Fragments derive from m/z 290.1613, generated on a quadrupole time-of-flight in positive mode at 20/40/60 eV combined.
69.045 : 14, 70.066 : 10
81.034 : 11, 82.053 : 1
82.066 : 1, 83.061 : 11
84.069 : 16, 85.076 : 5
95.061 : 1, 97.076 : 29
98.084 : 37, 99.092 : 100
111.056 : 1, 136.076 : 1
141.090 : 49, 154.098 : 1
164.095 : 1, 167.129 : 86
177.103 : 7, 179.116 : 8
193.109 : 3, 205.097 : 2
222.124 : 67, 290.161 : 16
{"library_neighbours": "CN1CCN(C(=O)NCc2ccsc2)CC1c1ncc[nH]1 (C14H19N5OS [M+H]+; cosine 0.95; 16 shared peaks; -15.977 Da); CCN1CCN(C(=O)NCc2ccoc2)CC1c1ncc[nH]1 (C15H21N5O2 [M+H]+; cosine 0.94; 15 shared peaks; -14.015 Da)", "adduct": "[M+H]+", "neutral_mass": "289.1539", "candidate_formulas": "C14H19N5O2 (+0.5 ppm), C11H23ClF3N3 (+2.6 ppm), C9H22F3N5S (-2.7 ppm), C12H24N3O3P (-5.2 ppm), C8H21F2N5O4 (-7.4 ppm); 13 CHNOPSFCl formulas within 10 ppm", "formula": "C14H19N5O2", "rdbe": "8", "smiles": "CN1CCN(C(=O)NCc2ccoc2)CC1c1ncc[nH]1", "name": "N-[(furan-3-yl)methyl]-3-(1H-imidazol-2-yl)-4-methylpiperazine-1-carboxamide"}
